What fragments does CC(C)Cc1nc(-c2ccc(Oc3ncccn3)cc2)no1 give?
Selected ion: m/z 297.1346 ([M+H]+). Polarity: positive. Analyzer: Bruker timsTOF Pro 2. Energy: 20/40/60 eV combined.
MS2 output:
m/z	Relative	label
297.1358	100	C16H17N4O2+
254.1295	10
214.0632	11
213.0783	12	C11H9N4O+
198.0667	7
171.0577	23	C10H7N2O+
170.0719	17
155.0610	11	C10H7N2+
